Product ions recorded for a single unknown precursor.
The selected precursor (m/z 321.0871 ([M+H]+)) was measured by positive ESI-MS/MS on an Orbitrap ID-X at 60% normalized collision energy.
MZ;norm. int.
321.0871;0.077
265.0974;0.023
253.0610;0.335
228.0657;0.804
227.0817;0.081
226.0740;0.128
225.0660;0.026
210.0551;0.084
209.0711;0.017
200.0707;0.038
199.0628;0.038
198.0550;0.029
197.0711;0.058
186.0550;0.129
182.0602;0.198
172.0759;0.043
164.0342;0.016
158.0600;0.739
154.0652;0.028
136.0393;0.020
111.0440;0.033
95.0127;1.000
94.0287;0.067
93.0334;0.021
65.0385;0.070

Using [M+H]+, the arithmetic 321.0871 - 1.0073 gives 320.0798 Da for M.
Candidates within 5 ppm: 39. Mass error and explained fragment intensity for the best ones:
C9H14FN6O4P 0.0 ppm, 100%
C18H12N2O4 +0.4 ppm, 100%
C13H13ClN6O2 +3.0 ppm, 99%
Candidate C18H12N2O4 preferred (+0.4 ppm, RDBE 14); candidates such as C9H14FN6O4P achieve the same coverage only with more heteroatom kinds.
Key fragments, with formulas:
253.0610 C14H9N2O3+, loss of C4H4O
227.0817 C13H11N2O2+, loss of C5H2O2
226.0740 C13H10N2O2+, loss of C5H3O2
210.0551 C13H8NO2+, loss of C5H5NO2
186.0550 C11H8NO2+, loss of C7H5NO2
182.0602 C12H8NO+, loss of C6H5NO3
158.0600 C10H8NO+, loss of C8H5NO3
95.0127 C5H3O2+, loss of C13H10N2O2
65.0385 C5H5+, loss of C13H8N2O4
Each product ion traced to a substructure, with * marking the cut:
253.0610 *C(=O)Nc1ccc(-c2nc3ccccc3o2)c(O)c1
227.0817 *Nc1ccc(-c2nc3ccccc3o2)c(O)c1
226.0740 *Nc1ccc(-c2nc3ccccc3o2)c(O)c1
210.0551 *c1ccc(-c2nc3ccccc3o2)c(O)c1
Verdict: O=C(Nc1ccc(-c2nc3ccccc3o2)c(O)c1)c1ccco1 (formula C18H12N2O4).
